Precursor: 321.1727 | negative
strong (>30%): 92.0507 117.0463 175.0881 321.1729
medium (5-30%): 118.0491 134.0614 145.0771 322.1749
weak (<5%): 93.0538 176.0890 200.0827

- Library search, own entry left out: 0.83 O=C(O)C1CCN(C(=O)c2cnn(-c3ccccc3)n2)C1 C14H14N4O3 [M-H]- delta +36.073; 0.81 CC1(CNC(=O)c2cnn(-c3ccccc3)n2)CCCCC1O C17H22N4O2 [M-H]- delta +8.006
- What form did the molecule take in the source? [M-H]-
- Deduce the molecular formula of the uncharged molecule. C19H22N4O
- Double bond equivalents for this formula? 11
- Functional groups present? amide; secondary amine; benzene ring; imidazole
- SMILES: CCn1c(C(C)NCC(=O)Nc2ccccc2)nc2ccccc21
- Instrument: Bruker timsTOF Pro 2
- Which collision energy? 20/40/60 eV combined
- CCS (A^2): 182.4
